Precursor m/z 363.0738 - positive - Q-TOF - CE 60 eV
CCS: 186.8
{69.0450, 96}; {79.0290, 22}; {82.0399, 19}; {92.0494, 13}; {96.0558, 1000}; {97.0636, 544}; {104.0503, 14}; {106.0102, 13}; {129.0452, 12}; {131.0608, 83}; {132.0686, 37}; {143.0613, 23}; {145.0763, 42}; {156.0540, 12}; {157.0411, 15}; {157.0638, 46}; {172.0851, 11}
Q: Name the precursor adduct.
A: [M+H]+
Q: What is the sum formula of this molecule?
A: C13H13F3N4O3S
Q: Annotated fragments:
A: 96.0558 C4H6N3+, 69.0450 C3H5N2+
Q: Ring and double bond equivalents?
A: 8
Q: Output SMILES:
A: Cn1ccc(NS(=O)(=O)c2ccc(C(=O)NCC(F)(F)F)cc2)n1
